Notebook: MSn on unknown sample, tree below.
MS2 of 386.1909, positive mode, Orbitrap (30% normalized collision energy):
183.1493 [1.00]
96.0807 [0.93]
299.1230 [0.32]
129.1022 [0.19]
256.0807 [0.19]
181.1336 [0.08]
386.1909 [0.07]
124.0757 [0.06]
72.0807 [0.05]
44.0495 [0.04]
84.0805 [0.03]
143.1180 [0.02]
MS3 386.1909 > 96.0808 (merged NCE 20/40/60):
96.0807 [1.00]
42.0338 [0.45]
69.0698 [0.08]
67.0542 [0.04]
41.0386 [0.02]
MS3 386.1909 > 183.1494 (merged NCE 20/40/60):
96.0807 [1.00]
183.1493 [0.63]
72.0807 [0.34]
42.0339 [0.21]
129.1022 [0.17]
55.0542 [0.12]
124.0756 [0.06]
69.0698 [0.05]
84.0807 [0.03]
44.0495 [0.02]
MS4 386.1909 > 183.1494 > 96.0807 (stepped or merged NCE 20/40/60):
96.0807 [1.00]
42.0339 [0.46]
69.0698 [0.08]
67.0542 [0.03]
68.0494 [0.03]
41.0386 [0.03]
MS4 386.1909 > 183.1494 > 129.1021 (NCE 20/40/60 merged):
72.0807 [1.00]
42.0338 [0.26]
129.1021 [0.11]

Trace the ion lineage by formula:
C16H23F3N7O+ -(C10H13F3N6O)-> C6H10N+
C16H23F3N7O+ -(C6H4F3N5)-> C10H19N2O+ -(C4H9NO)-> C6H10N+
C16H23F3N7O+ -(C6H4F3N5)-> C10H19N2O+ -(C4H6)-> C6H13N2O+
Ionized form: [M+H]+. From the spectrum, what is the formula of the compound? C16H22F3N7O. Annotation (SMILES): CCCNC(=O)CN1CCC(Nc2cc(C(F)(F)F)nc3ncnn23)CC1.
